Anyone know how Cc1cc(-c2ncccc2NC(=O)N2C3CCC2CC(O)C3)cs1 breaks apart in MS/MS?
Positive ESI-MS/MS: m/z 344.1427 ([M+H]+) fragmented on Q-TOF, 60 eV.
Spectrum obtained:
- abundant: 199.033, 217.043
- less abundant: 155.062, 172.022, 173.029, 174.032, 184.064, 202.020
CCS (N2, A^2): 184.3
